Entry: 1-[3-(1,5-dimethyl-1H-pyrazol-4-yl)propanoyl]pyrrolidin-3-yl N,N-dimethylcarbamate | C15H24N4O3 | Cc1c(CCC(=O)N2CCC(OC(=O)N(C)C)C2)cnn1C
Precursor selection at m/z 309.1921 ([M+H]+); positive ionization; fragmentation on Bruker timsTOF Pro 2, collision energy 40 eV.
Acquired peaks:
strong (>30%): 109.0764 [C6H9N2+]
medium (5-30%): 70.0652 [C4H8N+] 97.0765 [C5H9N2+] 151.0871 [C8H11N2O+]
weak (<5%): 72.0445 [C3H6NO+] 90.0550 [C3H8NO2+] 159.1131 [C7H15N2O2+]
